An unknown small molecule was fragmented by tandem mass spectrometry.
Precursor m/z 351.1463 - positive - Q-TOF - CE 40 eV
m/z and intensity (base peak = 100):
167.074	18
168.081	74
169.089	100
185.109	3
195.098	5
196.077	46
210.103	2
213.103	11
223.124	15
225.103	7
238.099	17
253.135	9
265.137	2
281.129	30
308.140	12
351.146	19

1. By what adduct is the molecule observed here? [M+H]+
2. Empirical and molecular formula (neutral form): C19H18N4O3
3. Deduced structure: c1(C2COCCN2C(=O)c2cc(C3CC3)nc3ccccc23)ncon1
